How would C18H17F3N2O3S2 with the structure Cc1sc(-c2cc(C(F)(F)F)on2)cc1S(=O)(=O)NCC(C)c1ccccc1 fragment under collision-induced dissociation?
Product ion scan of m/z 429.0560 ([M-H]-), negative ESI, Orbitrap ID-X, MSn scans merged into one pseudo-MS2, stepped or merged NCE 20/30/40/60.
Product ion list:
peak 429.056 3 (C18H16F3N2O3S2-);
peak 245.984 2;
peak 136.001 66 (C4HF3NO-);
peak 132.082 2 (C9H10N-);
peak 68.996 34 (CF3-);
peak 65.998 100 (C3NO-)
